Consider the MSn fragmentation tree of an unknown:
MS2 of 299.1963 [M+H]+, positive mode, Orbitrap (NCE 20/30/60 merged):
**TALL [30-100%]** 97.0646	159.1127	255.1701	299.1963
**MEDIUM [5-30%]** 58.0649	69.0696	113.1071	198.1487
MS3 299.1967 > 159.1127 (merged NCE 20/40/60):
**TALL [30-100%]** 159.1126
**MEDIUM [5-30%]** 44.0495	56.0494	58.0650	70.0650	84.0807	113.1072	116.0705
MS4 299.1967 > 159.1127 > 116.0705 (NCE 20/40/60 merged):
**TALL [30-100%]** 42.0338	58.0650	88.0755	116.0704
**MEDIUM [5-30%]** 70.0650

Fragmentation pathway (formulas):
C15H27N2O4+ -(C8H12O2)-> C7H15N2O2+ -(C2H5N)-> C5H10NO2+
Formula: C15H26N2O4
Smiles: CC1OC(C)C(C(=O)N2CCCN(CC(=O)O)CC2)C1C
